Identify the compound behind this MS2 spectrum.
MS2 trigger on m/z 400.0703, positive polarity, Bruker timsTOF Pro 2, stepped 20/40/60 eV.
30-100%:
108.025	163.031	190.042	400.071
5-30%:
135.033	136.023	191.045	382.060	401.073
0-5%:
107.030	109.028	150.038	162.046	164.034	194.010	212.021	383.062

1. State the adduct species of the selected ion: [M+H]+
2. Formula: C18H14FN5OS2
3. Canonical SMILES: Cc1ccc(-c2nc(NC(=O)c3ccc(-n4cncn4)c(F)c3)sc2C)s1
